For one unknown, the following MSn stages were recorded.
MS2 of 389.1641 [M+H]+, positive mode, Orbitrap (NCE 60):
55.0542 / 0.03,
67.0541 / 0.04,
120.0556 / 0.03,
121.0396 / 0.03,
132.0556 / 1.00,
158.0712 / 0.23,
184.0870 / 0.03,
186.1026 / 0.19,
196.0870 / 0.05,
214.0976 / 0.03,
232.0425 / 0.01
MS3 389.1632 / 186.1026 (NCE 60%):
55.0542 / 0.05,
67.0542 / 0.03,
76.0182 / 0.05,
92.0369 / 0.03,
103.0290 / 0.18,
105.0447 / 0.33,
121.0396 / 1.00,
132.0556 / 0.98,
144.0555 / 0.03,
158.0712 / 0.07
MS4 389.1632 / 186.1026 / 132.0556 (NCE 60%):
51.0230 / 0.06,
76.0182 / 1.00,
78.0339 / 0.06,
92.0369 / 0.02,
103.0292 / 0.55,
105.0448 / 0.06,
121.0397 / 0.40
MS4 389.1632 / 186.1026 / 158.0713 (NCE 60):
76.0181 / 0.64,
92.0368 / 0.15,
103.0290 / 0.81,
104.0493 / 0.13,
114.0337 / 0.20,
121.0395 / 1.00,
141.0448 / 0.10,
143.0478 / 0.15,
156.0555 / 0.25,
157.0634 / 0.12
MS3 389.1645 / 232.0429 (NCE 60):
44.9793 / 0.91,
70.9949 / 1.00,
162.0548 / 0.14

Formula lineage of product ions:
C19H25N4O3S+, minus C8H13NO3S gives C11H12N3+, minus C4H6 gives C7H6N3+
C19H25N4O3S+, minus C8H13NO3S gives C11H12N3+, minus C2H4 gives C9H8N3+
{"formula": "C19H24N4O3S", "smiles": "N#Cc1ccc(N2CCC(C(=O)N(C3CC3)C3CCS(=O)(=O)C3)CC2)nc1"}
